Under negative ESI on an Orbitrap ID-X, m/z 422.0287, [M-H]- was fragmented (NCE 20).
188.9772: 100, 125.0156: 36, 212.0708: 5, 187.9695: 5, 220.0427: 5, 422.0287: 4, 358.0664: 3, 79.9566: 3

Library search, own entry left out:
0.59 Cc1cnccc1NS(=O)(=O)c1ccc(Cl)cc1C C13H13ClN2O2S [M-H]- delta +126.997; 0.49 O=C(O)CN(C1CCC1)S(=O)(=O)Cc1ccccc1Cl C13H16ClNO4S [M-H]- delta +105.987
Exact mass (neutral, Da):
423.0366
Formula:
C19H18ClNO4S2
Q: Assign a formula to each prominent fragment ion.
188.9772 C7H6ClO2S-; 187.9695 C7H5ClO2S-; 125.0156 C7H6Cl-
Detected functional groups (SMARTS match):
amide, sulfone, benzene ring, furan, thiophene, aryl chloride
Can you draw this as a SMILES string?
O=C(NCCc1cccs1)c1ccc(CS(=O)(=O)Cc2ccccc2Cl)o1
